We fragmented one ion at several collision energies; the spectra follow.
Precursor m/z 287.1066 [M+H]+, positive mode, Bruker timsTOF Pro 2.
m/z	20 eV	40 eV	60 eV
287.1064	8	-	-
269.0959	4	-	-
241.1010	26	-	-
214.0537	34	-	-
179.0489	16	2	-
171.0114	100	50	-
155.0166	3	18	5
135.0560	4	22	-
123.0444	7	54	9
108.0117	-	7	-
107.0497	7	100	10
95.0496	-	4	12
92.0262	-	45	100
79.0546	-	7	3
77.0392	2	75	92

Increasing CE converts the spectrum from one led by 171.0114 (C7H7O3S+) to one led by 92.0262 (C6H4O+).
FRAGMENTS	241.1010 C11H17N2O2S+, 214.0537 C9H12NO3S+, 179.0489 C5H11N2O3S+, 171.0114 C7H7O3S+, 155.0166 C7H7O2S+, 107.0497 C7H7O+, 95.0496 C6H7O+, 92.0262 C6H4O+
FORMULA	C12H18N2O4S
SMILES	COc1ccc(S(=O)(=O)NC(C)C(=O)N(C)C)cc1
NAME	2-(4-methoxybenzenesulfonamido)-N,N-dimethylpropanamide
